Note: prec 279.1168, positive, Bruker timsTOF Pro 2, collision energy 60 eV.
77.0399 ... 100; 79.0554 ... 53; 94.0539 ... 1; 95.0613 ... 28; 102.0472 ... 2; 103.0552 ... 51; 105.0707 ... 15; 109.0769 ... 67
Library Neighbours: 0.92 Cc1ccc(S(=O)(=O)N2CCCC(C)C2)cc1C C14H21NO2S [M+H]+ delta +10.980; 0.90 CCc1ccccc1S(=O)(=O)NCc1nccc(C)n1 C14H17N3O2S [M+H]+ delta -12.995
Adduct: [M+H]+
Formula: C14H18N2O2S
Groups: benzene ring; imidazole
Name: 2-ethyl-1-(4-ethylbenzenesulfonyl)-4-methyl-1H-imidazole
Smiles: CCc1ccc(S(=O)(=O)n2cc(C)nc2CC)cc1
